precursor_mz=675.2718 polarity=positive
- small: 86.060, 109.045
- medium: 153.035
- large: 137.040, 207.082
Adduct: [2M+H]+
Neutral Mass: 337.1326
Formula: C17H20FNO5
Precursor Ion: C34H41F2N2O10+
Rdbe: 8
Groups: carboxylic acid; amide; benzene ring; morpholine; aryl fluoride
Smiles: O=C(O)C1COCCN1C(=O)c1ccc(F)c(COCC2CC2)c1
Instrument: Bruker timsTOF Pro 2
Collision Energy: 60 eV
Ccs: 248.5
